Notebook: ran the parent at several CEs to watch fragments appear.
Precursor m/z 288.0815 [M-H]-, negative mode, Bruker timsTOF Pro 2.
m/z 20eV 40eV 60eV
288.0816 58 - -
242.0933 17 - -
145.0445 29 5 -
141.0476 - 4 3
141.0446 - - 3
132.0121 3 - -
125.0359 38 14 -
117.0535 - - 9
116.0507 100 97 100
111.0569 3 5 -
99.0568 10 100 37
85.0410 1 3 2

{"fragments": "242.0933 C13H12N3O2-, 145.0445 C5H9N2OS-, 125.0359 C5H5N2O2-, 116.0507 C8H6N-, 99.0568 C4H7N2O-", "formula": "C14H15N3O2S", "name": "3-(1H-indole-3-carbonyl)-N-methyl-1,3-thiazolidine-4-carboxamide", "smiles": "CNC(=O)C1CSCN1C(=O)c1c[nH]c2ccccc12"}
